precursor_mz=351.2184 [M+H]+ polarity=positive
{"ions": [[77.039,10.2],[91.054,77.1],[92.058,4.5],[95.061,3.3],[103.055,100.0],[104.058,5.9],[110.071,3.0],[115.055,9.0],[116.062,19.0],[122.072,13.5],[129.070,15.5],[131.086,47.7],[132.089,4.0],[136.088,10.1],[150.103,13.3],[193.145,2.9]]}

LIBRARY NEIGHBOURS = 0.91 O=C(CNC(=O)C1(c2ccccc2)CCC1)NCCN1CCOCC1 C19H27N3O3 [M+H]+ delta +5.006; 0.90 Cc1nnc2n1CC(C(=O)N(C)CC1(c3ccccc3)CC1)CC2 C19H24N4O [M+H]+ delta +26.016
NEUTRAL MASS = 350.2107
FORMULA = C21H26N4O
PRECURSOR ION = C21H27N4O+
DIAGNOSTIC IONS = 77.039 = phenyl
SMILES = Cc1ccc(N2CCCN(C(=O)C3(c4ccccc4)CCC3)CC2)nn1
INSTRUMENT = Bruker timsTOF Pro 2
COLLISION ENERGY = 60 eV
CCS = 176.5
